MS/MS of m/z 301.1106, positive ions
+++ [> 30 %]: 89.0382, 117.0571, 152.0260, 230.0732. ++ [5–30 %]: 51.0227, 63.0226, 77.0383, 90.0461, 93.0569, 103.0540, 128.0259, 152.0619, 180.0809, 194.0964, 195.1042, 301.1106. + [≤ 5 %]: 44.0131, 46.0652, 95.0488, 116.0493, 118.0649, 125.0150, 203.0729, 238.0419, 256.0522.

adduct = [M+H]+
formula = C17H17ClN2O
precursor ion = C17H18ClN2O+
fragments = 230.0732 C14H13ClN+, 152.0260 C8H7ClN+, 117.0571 C8H7N+
diagnostic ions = 77.0383 = phenyl
smiles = CCN=C1Nc2ccc(Cl)cc2C(C)(c2ccccc2)O1
instrument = Orbitrap ID-X, MSn scans merged into one pseudo-MS2
collision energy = NCE 20/30/40/60 merged
